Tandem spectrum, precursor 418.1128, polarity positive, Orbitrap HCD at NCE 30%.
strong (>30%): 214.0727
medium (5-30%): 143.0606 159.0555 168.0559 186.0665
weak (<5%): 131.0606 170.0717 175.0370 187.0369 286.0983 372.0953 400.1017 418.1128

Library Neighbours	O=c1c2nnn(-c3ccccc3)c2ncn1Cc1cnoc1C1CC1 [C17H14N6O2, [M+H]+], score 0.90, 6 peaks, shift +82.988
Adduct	[M+H]+
Candidate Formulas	C19H14F3N5O3 (+1.6 ppm), C14H15ClF3N9O (+3.6 ppm), C16H21ClFN5O3S (+4.2 ppm); 103 CHNOPSFCl formulas within 5 ppm
Formula	C19H14F3N5O3
Neutral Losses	H2O (water) to 400.1017
Smiles	FC(F)(F)Oc1ccc(C(O)Cn2cnc3c(nnn3-c3ccccc3)c2=O)cc1
